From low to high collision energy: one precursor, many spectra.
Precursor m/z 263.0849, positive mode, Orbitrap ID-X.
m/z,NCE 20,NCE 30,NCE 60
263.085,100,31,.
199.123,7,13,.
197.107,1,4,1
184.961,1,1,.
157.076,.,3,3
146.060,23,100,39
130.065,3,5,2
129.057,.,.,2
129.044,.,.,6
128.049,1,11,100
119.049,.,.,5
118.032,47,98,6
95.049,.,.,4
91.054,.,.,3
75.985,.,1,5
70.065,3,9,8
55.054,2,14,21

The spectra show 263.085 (C13H15N2O2S+) as the strongest signal at low energy, with 128.049 (C9H6N+) taking its place at high energy.
Adduct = [M+H]+
Formula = C13H14N2O2S
Smiles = N1(S(=O)(=O)c2ccc3ccccc3n2)CCCC1
